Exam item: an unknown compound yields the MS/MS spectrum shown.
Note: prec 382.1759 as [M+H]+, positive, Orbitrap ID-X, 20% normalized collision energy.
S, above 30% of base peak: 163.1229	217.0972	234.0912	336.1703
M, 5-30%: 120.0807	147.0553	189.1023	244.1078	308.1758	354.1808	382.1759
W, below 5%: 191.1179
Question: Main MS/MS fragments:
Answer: 336.1703 C20H22N3O2+; 244.1078 C13H14N3O2+; 217.0972 C12H13N2O2+; 189.1023 C11H13N2O+; 163.1229 C10H15N2+
Question: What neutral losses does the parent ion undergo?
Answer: CH2O2 (formic acid (or H2O + CO)) to 336.1703
Question: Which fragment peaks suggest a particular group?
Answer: 120.0807 = phenylalanine immonium
Question: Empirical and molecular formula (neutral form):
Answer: C21H23N3O4
Question: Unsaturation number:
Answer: 12
Question: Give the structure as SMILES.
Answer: CC(C)C1C(=O)Nc2ccccc2N1C(=O)NC(Cc1ccccc1)C(=O)O
